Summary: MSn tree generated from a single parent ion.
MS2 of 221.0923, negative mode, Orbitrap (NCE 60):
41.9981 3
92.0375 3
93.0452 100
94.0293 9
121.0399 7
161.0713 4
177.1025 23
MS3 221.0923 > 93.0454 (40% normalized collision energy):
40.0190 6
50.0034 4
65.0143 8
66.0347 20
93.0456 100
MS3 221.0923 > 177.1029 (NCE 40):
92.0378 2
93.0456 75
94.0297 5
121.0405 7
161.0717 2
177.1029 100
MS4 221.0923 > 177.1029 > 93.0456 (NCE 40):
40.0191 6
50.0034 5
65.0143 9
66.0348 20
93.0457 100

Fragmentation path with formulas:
C11H13N2O3- -(C6H8O3)-> C5H5N2-
C11H13N2O3- -(CO2)-> C10H13N2O- -(C5H8O)-> C5H5N2-
How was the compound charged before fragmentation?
[M-H]-
What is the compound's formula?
C11H14N2O3
Structure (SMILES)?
c1nccc(NC(=O)C(C)(C)C)c1C(=O)O
